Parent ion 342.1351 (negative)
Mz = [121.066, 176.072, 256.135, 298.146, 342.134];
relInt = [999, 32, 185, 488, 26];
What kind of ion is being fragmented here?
[M-H]-
Formula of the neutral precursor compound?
C19H21NO5
Groups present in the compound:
carboxylic acid, amide, benzene ring, piperidine, furan
Best-matching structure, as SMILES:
Cc1cccc(C)c1OC1CCN(C(=O)c2ccc(C(=O)O)o2)CC1
Instrument:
Bruker timsTOF Pro 2
Collision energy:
20 eV
Collision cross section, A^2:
192.2
